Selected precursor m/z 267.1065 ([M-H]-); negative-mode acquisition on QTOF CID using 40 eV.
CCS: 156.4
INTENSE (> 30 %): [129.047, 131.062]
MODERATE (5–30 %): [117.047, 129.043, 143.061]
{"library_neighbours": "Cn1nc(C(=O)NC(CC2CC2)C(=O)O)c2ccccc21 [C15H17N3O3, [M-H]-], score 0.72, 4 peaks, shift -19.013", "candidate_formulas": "C12H14F2N4O (+0.8 ppm), C14H18ClFN2 (-1.8 ppm), C15H13FN4 (+5.0 ppm), C12H17FN4S (-7.5 ppm), C10H20O8 (-7.6 ppm); 17 CHNOPSFCl formulas within 10 ppm", "formula": "C12H14F2N4O", "fragments": "143.061 C9H7N2-, 131.062 C8H7N2-, 129.047 C5H6FN2O-, 117.047 C4H6FN2O-", "smiles": "NCC(F)(F)CNC(=O)Cc1c[nH]c2ncccc12"}
